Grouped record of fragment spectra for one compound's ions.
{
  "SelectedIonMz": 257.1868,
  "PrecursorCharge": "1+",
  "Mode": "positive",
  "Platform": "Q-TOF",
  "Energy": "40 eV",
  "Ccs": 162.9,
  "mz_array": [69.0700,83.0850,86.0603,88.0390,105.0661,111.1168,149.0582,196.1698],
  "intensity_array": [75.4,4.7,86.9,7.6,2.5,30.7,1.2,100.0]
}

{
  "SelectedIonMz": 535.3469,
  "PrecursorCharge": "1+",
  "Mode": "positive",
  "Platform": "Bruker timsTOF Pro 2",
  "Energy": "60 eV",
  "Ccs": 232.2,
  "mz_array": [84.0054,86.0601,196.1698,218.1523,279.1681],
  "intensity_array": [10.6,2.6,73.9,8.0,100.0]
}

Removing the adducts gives 256.1795 from 257.1868 as [M+H]+; 256.1788 from 535.3469 as [2M+Na]+.
FORMULA	C13H24N2O3
FRAGMENTS	from the [2M+Na]+ precursor, 279.1681 C13H24N2NaO3+; 218.1523 C12H21NNaO+; 196.1698 C12H22NO+; 84.0054 CH3NNaO2+
SMILES	CC1(C)CCCCC1CC(=O)NCCOC(N)=O
